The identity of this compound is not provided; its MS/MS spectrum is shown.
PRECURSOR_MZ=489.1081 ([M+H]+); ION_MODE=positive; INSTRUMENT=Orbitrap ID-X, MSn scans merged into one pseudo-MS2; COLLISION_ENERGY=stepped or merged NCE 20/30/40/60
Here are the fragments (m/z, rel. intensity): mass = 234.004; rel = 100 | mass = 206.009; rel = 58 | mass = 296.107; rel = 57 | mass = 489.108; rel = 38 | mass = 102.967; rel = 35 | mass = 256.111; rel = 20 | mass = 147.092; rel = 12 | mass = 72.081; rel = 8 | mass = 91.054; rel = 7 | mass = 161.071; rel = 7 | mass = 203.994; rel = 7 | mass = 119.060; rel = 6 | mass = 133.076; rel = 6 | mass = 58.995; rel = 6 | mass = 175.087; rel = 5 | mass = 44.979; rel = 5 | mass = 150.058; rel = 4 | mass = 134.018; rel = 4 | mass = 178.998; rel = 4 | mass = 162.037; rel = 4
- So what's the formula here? C22H24N4O3S3
- What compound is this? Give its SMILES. s1cc(-c2ccccc2)nc1SCC(=O)Nc1ccccc1N1CCN(S(C)(=O)=O)CC1
